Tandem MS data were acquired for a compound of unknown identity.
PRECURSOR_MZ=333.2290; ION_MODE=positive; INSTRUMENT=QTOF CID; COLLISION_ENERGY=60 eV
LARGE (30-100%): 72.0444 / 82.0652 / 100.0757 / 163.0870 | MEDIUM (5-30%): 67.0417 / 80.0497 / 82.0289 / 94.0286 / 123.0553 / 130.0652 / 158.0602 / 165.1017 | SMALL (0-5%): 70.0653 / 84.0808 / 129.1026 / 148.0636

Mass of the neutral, [M+H]+ basis: 333.2290 - 1.0073 = 332.2217 Da
15 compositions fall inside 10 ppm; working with C18H28N4O2 (+1.5 ppm; RDBE 7).
Fragment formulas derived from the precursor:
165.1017 C9H13N2O+, loss of C9H16N2O
163.0870 C9H11N2O+, loss of C9H18N2O
158.0602 C10H8NO+, loss of C8H21N3O
123.0553 C6H7N2O+, loss of C12H22N2O
100.0757 C5H10NO+, loss of C13H19N3O
82.0652 C5H8N+, loss of C13H21N3O2
72.0444 C3H6NO+, loss of C15H23N3O
Substructures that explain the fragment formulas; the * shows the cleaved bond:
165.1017 *Oc1cccnc1N1CCCC1
163.0870 *Oc1cccnc1N1CCCC1
100.0757 *CCC(=O)N(C)C
82.0652 *CN1CCC(*)C1
Spectrum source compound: CN(C)C(=O)CCN1CCC(Oc2cccnc2N2CCCC2)C1, C18H28N4O2.
Isomers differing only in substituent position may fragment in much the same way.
